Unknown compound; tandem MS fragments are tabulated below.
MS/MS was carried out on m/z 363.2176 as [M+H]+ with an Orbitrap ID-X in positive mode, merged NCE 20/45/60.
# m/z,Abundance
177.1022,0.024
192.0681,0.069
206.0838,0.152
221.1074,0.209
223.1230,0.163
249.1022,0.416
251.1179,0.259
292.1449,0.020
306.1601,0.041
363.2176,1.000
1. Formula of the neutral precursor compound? C22H26N4O
2. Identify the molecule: 1-[2-(4-ETHYLPHENYL)IMIDAZO[1,2-A]PYRIDINE-6-CARBONYL]-4-METHYL-1,4-DIAZEPANE
3. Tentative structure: CCc1ccc(-c2cn3cc(C(=O)N4CCCN(C)CC4)ccc3n2)cc1
